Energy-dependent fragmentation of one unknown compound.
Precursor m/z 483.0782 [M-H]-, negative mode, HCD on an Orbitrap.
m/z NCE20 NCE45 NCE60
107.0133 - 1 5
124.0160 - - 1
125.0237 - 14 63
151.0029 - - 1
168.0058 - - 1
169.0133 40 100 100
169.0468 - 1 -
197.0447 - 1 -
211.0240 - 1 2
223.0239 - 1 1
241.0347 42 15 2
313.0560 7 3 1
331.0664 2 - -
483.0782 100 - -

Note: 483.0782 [C20H19O14-] is the top peak at low CE, replaced by 169.0133 [C7H5O5-] once the energy is high.
1. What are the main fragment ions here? 241.0347 C10H9O7-, 169.0133 C7H5O5-, 125.0237 C6H5O3-
2. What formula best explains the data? C20H20O14
3. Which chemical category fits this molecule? Benzenoids / Benzene and substituted derivatives
4. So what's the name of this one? Hamamelitannin
5. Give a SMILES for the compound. O=C(OCC1OC(O)C(O)(COC(=O)c2cc(O)c(O)c(O)c2)C1O)c1cc(O)c(O)c(O)c1
